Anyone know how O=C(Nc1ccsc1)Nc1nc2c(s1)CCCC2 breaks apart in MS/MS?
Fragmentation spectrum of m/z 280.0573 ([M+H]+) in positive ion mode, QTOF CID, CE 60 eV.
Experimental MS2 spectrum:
peak_mz  rel. int.
67.0412  14
70.9948  12
77.0388  27
79.0544  41
85.0108  10
85.9693  12
98.0067  15
100.0217  37
113.0425  10
120.0442  9
126.0369  10
127.0328  52
138.9963  31
153.0123  100
155.0643  26
181.0435  59
